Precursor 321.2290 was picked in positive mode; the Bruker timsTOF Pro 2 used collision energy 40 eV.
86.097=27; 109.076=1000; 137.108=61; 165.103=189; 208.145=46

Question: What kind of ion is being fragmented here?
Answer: [M+H]+
Question: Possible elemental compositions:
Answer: C17H28N4O2 (+1.6 ppm), C17H36OS2 (+3.0 ppm), C15H27F3N4 (+9.2 ppm), C17H33FO2S (+10.0 ppm); 14 CHNOPSFCl formulas within 10 ppm
Question: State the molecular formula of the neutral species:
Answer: C17H28N4O2
Question: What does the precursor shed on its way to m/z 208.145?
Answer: C6H11NO
Question: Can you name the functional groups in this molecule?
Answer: amide; pyrazole
Question: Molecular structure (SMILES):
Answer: Cc1n[nH]c(C)c1CC(C)C(=O)NC(C)C(=O)NC1CCCC1
